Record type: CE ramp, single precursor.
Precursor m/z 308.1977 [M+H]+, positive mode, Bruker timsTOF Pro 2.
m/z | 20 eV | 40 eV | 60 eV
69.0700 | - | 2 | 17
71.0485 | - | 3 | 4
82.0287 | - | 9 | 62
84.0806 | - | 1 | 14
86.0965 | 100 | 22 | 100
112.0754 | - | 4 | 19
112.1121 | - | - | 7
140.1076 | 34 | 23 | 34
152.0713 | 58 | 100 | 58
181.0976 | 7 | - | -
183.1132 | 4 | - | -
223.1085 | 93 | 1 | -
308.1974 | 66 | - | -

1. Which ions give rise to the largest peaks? 223.1085 C11H15N2O3+; 152.0713 C8H10NO2+; 140.1076 C8H14NO+; 112.0754 C6H10NO+; 86.0965 C5H12N+; 84.0806 C5H10N+; 82.0287 C4H4NO+; 69.0700 C5H9+
2. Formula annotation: C16H25N3O3
3. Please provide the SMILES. Cc1noc(C(C)C)c1C(=O)NCCC(=O)N1CCCCC1
